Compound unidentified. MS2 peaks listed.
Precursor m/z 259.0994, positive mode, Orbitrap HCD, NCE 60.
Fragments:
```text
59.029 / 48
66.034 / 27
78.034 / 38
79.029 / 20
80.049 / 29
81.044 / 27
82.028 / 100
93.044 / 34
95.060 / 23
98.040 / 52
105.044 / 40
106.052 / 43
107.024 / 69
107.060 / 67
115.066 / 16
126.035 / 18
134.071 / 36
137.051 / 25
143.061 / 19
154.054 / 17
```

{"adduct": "[M+H]+", "formula": "C10H12F2N4O2", "smiles": "Cn1c(NCC(C)(F)F)c(C#N)c(=O)n(C)c1=O"}
